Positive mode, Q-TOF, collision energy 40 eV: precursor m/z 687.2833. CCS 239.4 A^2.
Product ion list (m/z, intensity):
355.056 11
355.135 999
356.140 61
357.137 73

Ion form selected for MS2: [2M+Na]+
Mass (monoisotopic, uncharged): 332.1460
Predicted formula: C14H19F3N4O2
